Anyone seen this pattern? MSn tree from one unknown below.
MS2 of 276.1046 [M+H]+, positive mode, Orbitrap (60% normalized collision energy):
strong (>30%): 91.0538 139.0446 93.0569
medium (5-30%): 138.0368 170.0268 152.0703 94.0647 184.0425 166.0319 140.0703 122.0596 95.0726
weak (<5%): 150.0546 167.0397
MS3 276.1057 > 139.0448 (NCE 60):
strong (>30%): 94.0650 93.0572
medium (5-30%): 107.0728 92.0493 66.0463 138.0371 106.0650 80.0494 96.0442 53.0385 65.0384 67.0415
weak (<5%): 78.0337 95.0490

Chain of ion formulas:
C15H18NO2S+ -(C8H9O2)-> C7H9NS+
Formula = C15H17NO2S
Smiles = COc1cc(C)nc(OC)c1SCc1ccccc1
